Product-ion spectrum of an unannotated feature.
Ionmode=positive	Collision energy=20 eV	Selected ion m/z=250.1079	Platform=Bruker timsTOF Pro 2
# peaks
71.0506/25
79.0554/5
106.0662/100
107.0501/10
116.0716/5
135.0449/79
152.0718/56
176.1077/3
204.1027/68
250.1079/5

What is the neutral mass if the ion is [M+H]+? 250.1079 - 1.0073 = 249.1006 Da.
Neutral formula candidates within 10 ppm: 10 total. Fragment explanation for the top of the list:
C13H15NO4 +2.1 ppm, 93%
C11H17F2NOS +2.9 ppm, 33%
C7H16N5O3P +6.2 ppm, 93%
C11H12FN5O -7.9 ppm, 53%
Parsimony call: C13H15NO4 (+2.1 ppm, RDBE 7) beats C7H16N5O3P, which covers the fragments equally but needs more heteroatom kinds.
Here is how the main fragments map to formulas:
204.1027 C12H14NO2+, loss of formic acid (or H2O + CO) (CH2O2)
152.0718 C8H10NO2+, loss of C5H6O2
135.0449 C8H7O2+, loss of C5H9NO2
107.0501 C7H7O+, loss of C6H9NO3
106.0662 C7H8N+, loss of C6H8O4
79.0554 C6H7+, loss of C7H9NO4
71.0506 C4H7O+, loss of C9H9NO3
Parts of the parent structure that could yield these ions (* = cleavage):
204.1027 *C(NC(=O)C1CCCO1)c1ccccc1
152.0718 *NC(C(=O)O)c1ccccc1
135.0449 *C(C(=O)O)c1ccccc1
106.0662 *NC(*)c1ccccc1
On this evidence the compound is (2S)-2-[(oxolan-2-yl)formamido]-2-phenylacetic acid (C13H15NO4), SMILES O=C(NC(C(=O)O)c1ccccc1)C1CCCO1.
